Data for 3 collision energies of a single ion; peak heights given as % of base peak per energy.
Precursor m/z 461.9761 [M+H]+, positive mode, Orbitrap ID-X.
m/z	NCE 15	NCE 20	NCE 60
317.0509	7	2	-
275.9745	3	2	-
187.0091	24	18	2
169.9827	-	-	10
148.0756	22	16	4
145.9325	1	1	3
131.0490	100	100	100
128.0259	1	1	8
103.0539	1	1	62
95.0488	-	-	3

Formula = C18H15Cl4N3OS
Smiles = c1cc(NC(=S)NC(NC(=O)C=Cc2ccccc2)C(Cl)(Cl)Cl)ccc1Cl
